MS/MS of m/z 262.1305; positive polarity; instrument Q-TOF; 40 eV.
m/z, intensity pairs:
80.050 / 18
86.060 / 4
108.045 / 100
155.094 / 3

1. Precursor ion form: [M+H]+
2. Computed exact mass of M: 261.1226
3. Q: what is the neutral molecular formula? C12H15N5O2
4. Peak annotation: 108.045 C6H6NO+, 86.060 C4H8NO+, 80.050 C5H6N+
5. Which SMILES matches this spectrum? Cc1cc[nH]c1C(=O)NC1COCC1n1ccnn1
